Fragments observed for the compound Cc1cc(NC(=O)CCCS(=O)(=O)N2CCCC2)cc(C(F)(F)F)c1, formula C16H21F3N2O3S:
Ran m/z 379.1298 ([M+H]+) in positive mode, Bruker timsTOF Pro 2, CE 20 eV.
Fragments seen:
m_z = [72.081,140.107,202.048,204.069,206.066,244.095,308.057,310.055,379.130]
i = [343,33,36,436,28,231,999,72,28]
annotation = ["C4H10N+","","C9H7F3NO+","C8H14NO3S+","","C12H13F3NO+","C12H13F3NO3S+","","C16H22F3N2O3S+"]
CCS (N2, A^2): 184.9
